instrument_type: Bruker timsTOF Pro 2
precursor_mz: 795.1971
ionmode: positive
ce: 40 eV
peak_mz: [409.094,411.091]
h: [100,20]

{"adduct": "[2M+Na]+", "formula": "C20H19ClN2O4", "precursor_ion": "C40H38Cl2N4NaO8+"}
